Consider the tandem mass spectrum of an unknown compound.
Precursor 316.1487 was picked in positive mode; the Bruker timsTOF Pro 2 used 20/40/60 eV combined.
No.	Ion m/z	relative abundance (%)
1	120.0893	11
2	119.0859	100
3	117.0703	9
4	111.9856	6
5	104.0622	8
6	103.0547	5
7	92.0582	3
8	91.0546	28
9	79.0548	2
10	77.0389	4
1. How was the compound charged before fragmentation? [M+H]+
2. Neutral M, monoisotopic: 315.1405
3. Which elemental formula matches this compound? C17H21N3OS
4. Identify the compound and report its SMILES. C(C)c1ccc(CN(C(=O)c2csc(CN)n2)C2CC2)cc1
